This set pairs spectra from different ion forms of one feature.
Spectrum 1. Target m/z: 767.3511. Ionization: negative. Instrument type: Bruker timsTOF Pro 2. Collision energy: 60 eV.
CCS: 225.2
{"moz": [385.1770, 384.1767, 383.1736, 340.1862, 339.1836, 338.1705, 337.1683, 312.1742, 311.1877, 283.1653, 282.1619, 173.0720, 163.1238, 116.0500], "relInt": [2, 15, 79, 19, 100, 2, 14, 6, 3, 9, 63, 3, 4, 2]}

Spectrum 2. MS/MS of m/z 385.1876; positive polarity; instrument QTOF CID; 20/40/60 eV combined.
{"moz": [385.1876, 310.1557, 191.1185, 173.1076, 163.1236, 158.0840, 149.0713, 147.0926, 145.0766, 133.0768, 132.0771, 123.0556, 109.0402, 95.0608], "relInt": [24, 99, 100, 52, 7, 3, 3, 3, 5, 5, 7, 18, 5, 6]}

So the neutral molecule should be 384.1792 from 767.3511 as [2M-H]-, 384.1803 from 385.1876 as [M+H]+.
- Molecular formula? C20H24N4O4
- Which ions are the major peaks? from the [M+H]+ precursor, 310.1557 C18H20N3O2+, 191.1185 C11H15N2O+, 173.1076 C11H13N2+, 163.1236 C10H15N2+, 123.0556 C6H7N2O+
- Which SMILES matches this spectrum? C1CCCC(c2nn(C)cc2C(=O)Nc2ccc(C(=O)NCC(=O)O)cc2)C1
